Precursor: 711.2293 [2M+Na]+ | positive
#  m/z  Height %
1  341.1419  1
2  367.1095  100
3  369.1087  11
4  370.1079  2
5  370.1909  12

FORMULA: C18H20N2O3S
INSTRUMENT: Bruker timsTOF Pro 2
COLLISION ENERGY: stepped 20/40/60 eV
CCS: 263.1
